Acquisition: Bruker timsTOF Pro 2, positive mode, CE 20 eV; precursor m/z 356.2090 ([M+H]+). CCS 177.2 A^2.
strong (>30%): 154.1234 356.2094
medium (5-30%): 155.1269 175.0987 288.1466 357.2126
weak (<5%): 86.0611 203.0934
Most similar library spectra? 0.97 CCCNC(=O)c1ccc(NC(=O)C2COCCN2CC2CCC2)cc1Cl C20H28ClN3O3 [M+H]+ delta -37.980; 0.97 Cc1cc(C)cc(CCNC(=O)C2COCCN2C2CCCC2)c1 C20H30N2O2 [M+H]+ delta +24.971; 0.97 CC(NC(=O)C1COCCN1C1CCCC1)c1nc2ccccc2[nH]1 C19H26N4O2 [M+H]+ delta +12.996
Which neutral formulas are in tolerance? C19H25N5O2 (+2.5 ppm), C15H33NO6S (-3.2 ppm), C19H33NOS2 (+3.8 ppm), C18H29NO6 (+6.3 ppm), C16H26F5N3 (-8.3 ppm); 32 CHNOPSFCl formulas within 10 ppm
Give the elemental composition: C19H25N5O2
Any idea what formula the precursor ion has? C19H26N5O2+
What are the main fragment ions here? 288.1466 C14H18N5O2+, 175.0987 C9H11N4+, 154.1234 C9H16NO+
Enter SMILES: O=C(Nc1ccn(Cc2ccncc2)n1)C1COCCN1C1CCCC1
Identify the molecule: 4-cyclopentyl-N-{1-[(pyridin-4-yl)methyl]-1H-pyrazol-3-yl}morpholine-3-carboxamide
